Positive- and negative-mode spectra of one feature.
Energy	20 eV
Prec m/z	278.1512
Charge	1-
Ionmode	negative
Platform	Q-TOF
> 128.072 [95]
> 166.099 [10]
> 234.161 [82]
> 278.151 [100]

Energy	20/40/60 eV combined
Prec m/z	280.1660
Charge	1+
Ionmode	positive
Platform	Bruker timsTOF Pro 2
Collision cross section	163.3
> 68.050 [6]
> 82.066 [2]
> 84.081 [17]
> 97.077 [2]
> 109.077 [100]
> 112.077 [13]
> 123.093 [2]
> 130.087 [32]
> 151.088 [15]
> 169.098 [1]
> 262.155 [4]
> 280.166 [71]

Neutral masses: 279.1585 from 278.1512 as [M-H]-; 279.1587 from 280.1660 as [M+H]+.
formula	C14H21N3O3
fragments	from the [M+H]+ precursor, 151.088 C8H11N2O+; 130.087 C6H12NO2+; 112.077 C6H10NO+; 109.077 C6H9N2+; 84.081 C5H10N+
smiles	Cc1nn(C)cc1CCC(=O)N1CCCC(C(=O)O)C1
name	1-[3-(1,3-dimethyl-1H-pyrazol-4-yl)propanoyl]piperidine-3-carboxylic acid
